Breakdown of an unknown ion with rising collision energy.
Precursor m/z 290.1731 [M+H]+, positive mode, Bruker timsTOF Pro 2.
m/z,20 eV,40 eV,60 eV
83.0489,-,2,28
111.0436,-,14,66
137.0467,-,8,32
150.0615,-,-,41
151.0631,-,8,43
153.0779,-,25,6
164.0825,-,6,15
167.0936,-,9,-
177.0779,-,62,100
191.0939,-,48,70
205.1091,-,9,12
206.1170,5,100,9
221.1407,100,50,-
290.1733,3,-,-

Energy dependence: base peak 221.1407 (C11H17N4O+) at low CE -> 177.0779 (C8H9N4O+) at high CE.
{"formula": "C13H19N7O", "smiles": "COc1c(N)ncnc1N1CCC(Cn2cnnc2)CC1"}
